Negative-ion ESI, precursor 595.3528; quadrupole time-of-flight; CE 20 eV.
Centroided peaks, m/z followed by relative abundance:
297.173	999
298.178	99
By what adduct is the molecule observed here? [2M-H]-
What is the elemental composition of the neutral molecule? C17H22N4O
Annotate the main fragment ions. 297.173 C17H21N4O-
